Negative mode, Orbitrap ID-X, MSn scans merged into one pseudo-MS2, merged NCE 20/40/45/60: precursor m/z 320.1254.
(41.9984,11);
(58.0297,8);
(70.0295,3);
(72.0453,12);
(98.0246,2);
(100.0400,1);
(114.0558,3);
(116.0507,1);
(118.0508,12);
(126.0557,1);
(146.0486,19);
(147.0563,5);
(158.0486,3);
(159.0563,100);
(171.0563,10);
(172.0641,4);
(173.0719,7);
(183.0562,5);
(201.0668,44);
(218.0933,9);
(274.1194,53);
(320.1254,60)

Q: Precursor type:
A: [M-H]-
Q: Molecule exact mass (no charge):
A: 321.1325
Q: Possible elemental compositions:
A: C14H25FNO2PS (-0.3 ppm), C15H19N3O5 (+0.6 ppm), C11H23F3NO4P (+3.1 ppm), C9H20N7O4P (+3.9 ppm); 21 CHNOPSFCl formulas within 5 ppm
Q: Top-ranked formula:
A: C15H19N3O5
Q: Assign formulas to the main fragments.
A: 274.1194 C14H16N3O3-, 201.0668 C11H9N2O2-, 159.0563 C9H7N2O-
Q: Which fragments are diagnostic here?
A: 41.9984 = cyanate
Q: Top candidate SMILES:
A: C(CC(=O)NCC(C)(O)C(=O)O)Cc1ccc2[nH]c(=O)[nH]c2c1
